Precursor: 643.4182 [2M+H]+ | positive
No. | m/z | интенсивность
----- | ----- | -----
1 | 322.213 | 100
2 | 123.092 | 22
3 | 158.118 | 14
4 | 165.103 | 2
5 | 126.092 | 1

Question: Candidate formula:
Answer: C17H27N3O3
Question: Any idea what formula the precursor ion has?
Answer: C34H55N6O6+
Question: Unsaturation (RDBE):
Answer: 6
Question: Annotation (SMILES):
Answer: COC(=O)CC1CCN(C(=O)CC(C)c2c(C)n[nH]c2C)CC1
Question: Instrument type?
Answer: Bruker timsTOF Pro 2
Question: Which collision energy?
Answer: 20/40/60 eV combined
Question: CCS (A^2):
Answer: 248.1
